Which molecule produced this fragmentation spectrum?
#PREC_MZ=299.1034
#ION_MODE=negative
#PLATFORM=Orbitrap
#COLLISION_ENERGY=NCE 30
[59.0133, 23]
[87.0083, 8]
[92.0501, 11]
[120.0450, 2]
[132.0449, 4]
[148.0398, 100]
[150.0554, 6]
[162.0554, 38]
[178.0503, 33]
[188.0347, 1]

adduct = [M-H]-
formula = C16H16N2O4
rdbe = 10
class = Benzenoids > Benzene and substituted derivatives
name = 2,3-dihydroxy-N,N'-diphenylbutanediamide
smiles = O=C(Nc1ccccc1)C(O)C(O)C(=O)Nc1ccccc1
